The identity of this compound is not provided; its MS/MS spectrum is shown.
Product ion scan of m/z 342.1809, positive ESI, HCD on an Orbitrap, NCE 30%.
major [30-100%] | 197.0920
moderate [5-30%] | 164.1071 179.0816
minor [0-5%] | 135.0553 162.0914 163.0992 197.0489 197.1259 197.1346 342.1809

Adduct [M+H]+ -> M = 342.1809 - 1.0073 = 341.1736 Da
The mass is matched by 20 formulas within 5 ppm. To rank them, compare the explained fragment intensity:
C19H23N3O3 -0.9 ppm, 99%
C16H24FN3O4 -4.3 ppm, 99%
C17H25F2N3S -0.3 ppm, 65%
C14H26F3N3OS -3.6 ppm, 65%
C12H20FN9O2 +3.6 ppm, 35%
Equal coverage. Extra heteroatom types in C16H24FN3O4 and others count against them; C19H23N3O3 stands (-0.9 ppm, RDBE 10).
Observed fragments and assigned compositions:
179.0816 C9H11N2O2+, loss of C10H13NO
164.1071 C10H14NO+, loss of C9H10N2O2
163.0992 C10H13NO+, loss of C9H11N2O2
135.0553 C7H7N2O+, loss of C12H17NO2
Likely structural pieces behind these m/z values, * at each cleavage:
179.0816 *C(=O)c1n[nH]c2c1CC(C)OC2C
164.1071 *N1CCCc2cc(OC)ccc21
163.0992 *N1CCCc2cc(OC)ccc21
Identified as COc1ccc2c(c1)CCCN2C(=O)c1n[nH]c2c1CC(C)OC2C (molecular formula C19H23N3O3).
